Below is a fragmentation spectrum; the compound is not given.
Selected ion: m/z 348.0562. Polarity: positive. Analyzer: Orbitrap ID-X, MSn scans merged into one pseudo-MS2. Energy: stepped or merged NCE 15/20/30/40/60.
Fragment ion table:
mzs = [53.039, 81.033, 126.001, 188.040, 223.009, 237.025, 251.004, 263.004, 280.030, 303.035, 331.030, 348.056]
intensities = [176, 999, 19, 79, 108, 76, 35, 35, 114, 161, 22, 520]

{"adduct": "[M+H]+", "formula": "C16H14ClN3O2S", "smiles": "O=C(Cc1csc(Nc2cccc(Cl)c2)n1)NCc1ccco1"}
